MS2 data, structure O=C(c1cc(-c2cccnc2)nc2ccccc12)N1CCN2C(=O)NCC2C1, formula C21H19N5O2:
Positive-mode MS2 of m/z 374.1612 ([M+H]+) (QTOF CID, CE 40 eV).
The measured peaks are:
peaks <- data.frame(Mz = c(205.077, 207.093, 233.072, 374.162),
  intensity = c(100, 7, 57, 31),
  annotation = c("C14H9N2+", "C14H11N2+", "C15H9N2O+", "C21H20N5O2+"))
